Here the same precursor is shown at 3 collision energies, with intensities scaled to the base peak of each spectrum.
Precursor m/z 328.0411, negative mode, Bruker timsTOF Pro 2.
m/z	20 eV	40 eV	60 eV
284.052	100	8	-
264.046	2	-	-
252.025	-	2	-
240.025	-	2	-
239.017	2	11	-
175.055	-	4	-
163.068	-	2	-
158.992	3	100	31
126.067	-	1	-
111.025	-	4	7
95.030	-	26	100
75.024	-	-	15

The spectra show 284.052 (C11H11FN3O3S-) as the strongest signal at low energy, with 95.030 (C6H4F-) taking its place at high energy.
{"adduct": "[M-H]-", "formula": "C12H12FN3O5S", "smiles": "O=S(=O)(Nc1cnn(CCO)c1)c1ccc(C(=O)O)c(F)c1"}
